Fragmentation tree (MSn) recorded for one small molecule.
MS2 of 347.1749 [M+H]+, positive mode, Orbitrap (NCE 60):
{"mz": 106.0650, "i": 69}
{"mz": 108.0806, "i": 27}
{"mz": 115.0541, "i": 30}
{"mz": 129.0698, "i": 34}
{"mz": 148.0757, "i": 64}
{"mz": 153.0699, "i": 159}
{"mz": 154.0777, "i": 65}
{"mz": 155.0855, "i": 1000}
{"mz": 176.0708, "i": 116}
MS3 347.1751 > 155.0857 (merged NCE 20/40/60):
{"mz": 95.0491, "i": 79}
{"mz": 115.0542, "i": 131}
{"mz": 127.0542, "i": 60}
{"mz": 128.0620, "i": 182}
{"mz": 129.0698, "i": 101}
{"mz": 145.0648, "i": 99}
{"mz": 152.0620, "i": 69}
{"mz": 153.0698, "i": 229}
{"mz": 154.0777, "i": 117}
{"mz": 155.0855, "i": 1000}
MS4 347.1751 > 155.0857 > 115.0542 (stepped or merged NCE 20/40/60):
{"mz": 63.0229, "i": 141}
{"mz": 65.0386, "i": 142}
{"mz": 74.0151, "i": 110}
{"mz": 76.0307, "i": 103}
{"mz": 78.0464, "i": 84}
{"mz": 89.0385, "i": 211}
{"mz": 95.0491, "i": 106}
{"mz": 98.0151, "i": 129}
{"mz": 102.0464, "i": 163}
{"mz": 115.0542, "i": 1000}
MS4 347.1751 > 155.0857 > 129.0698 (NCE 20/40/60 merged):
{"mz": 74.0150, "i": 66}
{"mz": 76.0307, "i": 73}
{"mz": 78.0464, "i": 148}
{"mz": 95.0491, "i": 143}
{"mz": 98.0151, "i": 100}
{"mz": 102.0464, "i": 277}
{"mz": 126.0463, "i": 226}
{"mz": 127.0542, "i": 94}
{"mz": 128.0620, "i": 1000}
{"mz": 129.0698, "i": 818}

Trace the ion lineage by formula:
C22H23N2O2+ -(C10H12N2O2)-> C12H11+ -(C3H4)-> C9H7+
C22H23N2O2+ -(C10H12N2O2)-> C12H11+ -(C2H2)-> C10H9+
So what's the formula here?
C22H22N2O2
Name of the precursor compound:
PLpro inhibitor
Write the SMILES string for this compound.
CC(=O)Nc1ccc(C)c(C(=O)NC(C)c2cccc3ccccc23)c1
